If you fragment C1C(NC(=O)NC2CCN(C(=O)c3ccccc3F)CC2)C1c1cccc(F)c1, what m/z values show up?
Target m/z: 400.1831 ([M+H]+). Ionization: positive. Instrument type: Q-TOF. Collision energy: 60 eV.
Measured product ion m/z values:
strong (>30%): 123.0247
medium (5-30%): 95.0298 109.0454 115.0547 133.0453 135.0610
weak (<5%): 75.0234 152.0878
Ion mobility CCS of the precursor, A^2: 192.4
